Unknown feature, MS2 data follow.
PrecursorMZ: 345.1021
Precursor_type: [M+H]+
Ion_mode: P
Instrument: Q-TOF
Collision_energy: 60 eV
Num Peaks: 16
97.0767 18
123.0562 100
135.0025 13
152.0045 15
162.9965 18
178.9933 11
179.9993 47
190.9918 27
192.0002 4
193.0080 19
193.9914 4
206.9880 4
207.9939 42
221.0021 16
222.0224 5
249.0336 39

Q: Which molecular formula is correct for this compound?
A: C16H16N4O3S
Q: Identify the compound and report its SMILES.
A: O1CCCOc2cc3sc(NC(=O)c4cc(C)nn4C)nc3cc21
